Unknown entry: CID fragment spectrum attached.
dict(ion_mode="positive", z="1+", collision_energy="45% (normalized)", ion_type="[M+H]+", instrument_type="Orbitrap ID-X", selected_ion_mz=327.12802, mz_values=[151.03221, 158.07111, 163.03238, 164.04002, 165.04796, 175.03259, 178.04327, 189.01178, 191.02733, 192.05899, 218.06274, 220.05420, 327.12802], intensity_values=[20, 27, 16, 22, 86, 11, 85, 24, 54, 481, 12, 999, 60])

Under [M+H]+, neutral M equals 327.12802 - 1.0073 = 326.1207 Da.
The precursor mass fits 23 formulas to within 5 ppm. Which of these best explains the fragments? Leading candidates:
C12H21F2N2O4P +0.1 ppm, 99%
C14H19FN4O2S -1.6 ppm, 100%
C17H18N4OS +1.9 ppm, 100%
C16H20ClFN2O2 +3.1 ppm, 98%
Result: C17H18N4OS (+1.9 ppm, RDBE 11). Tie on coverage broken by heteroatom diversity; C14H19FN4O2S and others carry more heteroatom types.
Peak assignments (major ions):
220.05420 C10H10N3OS+, loss of C7H9N
192.05899 C9H10N3S+, loss of C8H9NO
191.02733 C9H7N2OS+, loss of C8H12N2
178.04327 C8H8N3S+, loss of C9H11NO
Annotated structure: 3-amino-N-benzyl-4-(dimethylamino)thieno[2,3-b]pyridine-2-carboxamide (C17H18N4OS), CN(C)c1ccnc2sc(C(=O)NCc3ccccc3)c(N)c12
